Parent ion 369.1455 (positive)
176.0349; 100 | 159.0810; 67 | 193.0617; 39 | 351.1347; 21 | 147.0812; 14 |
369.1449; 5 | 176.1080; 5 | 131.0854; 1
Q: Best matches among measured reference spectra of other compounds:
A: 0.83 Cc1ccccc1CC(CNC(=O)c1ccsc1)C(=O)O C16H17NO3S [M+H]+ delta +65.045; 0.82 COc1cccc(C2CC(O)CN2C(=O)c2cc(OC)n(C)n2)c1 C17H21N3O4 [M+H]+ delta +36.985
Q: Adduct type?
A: [M+H]+
Q: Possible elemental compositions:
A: C14H25ClF4O4 (+1.3 ppm), C20H20N2O5 (+2.7 ppm), C18H25FN2OS2 (-2.7 ppm), C15H29ClN2O2S2 (+6.3 ppm), C10H21ClF4N6O2 (+8.6 ppm); 99 CHNOPSFCl formulas within 10 ppm
Q: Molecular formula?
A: C20H20N2O5
Q: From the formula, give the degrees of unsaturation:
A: 12
Q: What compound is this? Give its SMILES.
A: Cc1cccc(CC(CNC(=O)c2ccc3c(c2)OCC(=O)N3)C(=O)O)c1
Q: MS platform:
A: Bruker timsTOF Pro 2
Q: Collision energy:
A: 20 eV
Q: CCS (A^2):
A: 186.2
